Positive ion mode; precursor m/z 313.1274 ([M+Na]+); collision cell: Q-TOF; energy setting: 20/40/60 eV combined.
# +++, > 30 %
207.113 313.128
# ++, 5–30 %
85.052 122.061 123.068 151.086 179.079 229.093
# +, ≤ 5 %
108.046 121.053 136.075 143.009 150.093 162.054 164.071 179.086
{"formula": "C14H18N4O3", "groups": "methoxy, tertiary amine, pyridine, morpholine", "smiles": "c1cc(CN2CCOCC2c2nc(C)no2)nc(OC)c1"}
